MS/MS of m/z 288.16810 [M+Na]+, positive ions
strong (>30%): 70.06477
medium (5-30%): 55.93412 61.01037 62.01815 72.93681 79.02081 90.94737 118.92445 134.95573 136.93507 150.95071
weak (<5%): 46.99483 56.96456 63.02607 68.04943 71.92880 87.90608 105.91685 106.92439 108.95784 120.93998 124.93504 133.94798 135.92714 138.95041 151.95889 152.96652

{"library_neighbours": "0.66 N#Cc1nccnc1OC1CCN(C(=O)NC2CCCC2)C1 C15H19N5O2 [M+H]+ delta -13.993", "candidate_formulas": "C14H23N3O2 (-0.6 ppm), C9H24ClN7 (+2.7 ppm), C7H23N9S (-3.1 ppm), C11H24FN3O3 (-4.9 ppm)", "formula": "C14H23N3O2", "fragments": "70.06477 C4H8N+", "name": "2-(5-METHYL-1,2-OXAZOL-3-YL)-N-(3-METHYLBUTYL)PYRROLIDINE-1-CARBOXAMIDE", "smiles": "Cc1cc(C2CCCN2C(=O)NCCC(C)C)no1", "instrument": "Orbitrap ID-X", "collision_energy": "60% (normalized)"}
